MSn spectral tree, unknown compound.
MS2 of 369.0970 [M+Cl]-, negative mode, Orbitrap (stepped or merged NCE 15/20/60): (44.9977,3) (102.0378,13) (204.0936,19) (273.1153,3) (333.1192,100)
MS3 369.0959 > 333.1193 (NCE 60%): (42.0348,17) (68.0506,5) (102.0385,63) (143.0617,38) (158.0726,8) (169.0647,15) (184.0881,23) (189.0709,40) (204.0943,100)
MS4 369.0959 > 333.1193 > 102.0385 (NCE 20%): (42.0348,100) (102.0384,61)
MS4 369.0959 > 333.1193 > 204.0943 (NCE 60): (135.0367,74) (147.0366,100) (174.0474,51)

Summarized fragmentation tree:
C16H19ClFN4OS- -(ClH)-> C16H18FN4OS- -(C12H10FN3O)-> C4H8NS-
C16H19ClFN4OS- -(ClH)-> C16H18FN4OS- -(C5H7NOS)-> C11H11FN3-
FORMULA	C16H19FN4OS
SMILES	Cc1cc(C)n(-c2ccc(NC(=O)N3CCSCC3)cc2F)n1
